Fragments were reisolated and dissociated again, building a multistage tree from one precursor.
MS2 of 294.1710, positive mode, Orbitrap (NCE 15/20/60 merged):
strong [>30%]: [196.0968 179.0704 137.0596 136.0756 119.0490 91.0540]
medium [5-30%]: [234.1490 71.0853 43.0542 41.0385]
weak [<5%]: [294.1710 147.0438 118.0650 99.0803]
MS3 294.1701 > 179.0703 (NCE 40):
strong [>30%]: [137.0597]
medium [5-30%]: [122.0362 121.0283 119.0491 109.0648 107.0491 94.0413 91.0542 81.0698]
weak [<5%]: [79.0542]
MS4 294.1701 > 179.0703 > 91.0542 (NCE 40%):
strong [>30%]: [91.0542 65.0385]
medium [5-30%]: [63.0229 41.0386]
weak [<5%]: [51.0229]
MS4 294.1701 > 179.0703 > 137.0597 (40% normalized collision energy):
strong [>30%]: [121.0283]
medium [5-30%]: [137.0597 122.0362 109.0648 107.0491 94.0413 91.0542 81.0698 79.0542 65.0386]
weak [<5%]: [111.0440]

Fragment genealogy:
C16H24NO4+ -(C6H13NO)-> C10H11O3+ -(C3H4O3)-> C7H7+
C16H24NO4+ -(C6H13NO)-> C10H11O3+ -(C2H2O)-> C8H9O2+
Q: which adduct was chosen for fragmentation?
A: [M+H]+
Q: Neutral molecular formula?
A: C16H23NO4
Q: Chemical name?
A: Defensamide
Q: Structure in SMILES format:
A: c1cc(O)ccc1CC(NC(=O)CCCCC)C(=O)OC
